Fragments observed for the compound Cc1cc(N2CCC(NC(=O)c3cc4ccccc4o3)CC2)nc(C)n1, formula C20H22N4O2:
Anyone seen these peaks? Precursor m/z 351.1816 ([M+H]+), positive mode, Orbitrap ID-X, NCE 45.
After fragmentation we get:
(67.054, 3%);(107.060, 3%);(124.087, 5%);(136.087, 100%);(145.028, 19%);(162.103, 13%);(190.134, 50%);(351.181, 21%)
